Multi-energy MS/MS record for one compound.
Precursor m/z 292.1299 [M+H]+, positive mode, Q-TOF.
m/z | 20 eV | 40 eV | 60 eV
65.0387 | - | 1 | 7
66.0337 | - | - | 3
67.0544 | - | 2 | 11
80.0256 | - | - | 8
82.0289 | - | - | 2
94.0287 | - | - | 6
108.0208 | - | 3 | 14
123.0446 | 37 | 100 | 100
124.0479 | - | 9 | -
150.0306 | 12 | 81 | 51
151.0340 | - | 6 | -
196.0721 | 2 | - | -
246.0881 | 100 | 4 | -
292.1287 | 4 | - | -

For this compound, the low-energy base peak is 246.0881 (C12H12N3O3+) and the high-energy base peak is 123.0446 (C7H7O2+).
Exercise: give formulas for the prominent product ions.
246.0881 C12H12N3O3+, 150.0306 C6H4N3O2+, 123.0446 C7H7O2+, 108.0208 C4H2N3O+, 67.0544 C5H7+
Anyone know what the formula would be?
C14H17N3O4
Enter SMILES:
CCOC(=O)c1cn(C)nc1NC(=O)c1ccc(CC)o1
